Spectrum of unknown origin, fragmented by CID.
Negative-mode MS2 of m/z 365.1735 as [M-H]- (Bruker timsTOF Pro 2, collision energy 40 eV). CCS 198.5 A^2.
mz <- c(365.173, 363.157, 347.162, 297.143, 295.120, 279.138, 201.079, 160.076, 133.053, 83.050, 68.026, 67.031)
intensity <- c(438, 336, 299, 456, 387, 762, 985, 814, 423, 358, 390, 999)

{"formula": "C19H22N6O2", "groups": "amide, alcohol, benzene ring, pyrazole", "smiles": "O=C(NC1CC(Cn2cccn2)CC1O)c1ccc(Cn2ccnn2)cc1"}
